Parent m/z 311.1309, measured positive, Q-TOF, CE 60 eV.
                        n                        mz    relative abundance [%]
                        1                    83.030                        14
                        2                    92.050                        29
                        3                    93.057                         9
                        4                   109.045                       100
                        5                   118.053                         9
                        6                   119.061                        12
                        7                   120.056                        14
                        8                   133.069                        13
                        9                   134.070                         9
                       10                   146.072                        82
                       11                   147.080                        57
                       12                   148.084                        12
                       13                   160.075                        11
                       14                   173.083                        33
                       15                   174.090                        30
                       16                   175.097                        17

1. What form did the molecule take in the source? [M+H]+
2. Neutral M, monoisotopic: 310.1230
3. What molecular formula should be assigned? C17H15FN4O
4. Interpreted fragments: 175.097 C9H11N4+, 109.045 C7H6F+, 92.050 C6H6N+
5. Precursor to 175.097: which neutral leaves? C8H5FO
6. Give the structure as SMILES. Cn1cnnc1-c1cccc(NC(=O)Cc2ccccc2F)c1
